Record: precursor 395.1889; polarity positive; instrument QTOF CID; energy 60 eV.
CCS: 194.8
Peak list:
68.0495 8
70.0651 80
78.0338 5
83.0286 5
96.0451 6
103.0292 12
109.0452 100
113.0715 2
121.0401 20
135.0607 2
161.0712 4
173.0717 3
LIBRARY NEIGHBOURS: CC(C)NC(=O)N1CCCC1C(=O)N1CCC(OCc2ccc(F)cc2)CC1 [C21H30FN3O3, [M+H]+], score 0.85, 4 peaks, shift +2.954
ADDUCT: [M+H]+
NEUTRAL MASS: 394.1805
FORMULA: C22H23FN4O2
GROUPS: nitrile; urea; benzene ring; pyridine; pyrrolidine; aryl fluoride
NAME: 3-[(5-cyanopyridin-2-yl)oxy]-N-{[1-(2-fluorophenyl)cyclobutyl]methyl}pyrrolidine-1-carboxamide
SMILES: N#Cc1ccc(OC2CCN(C(=O)NCC3(c4ccccc4F)CCC3)C2)nc1
